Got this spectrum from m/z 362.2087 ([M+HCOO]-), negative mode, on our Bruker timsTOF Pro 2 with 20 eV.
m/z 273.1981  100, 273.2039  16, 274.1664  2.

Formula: C18H27N3O2
Smiles: Cc1ccccc1C(C)(C)CNC(=O)C1CCCN(C(N)=O)C1
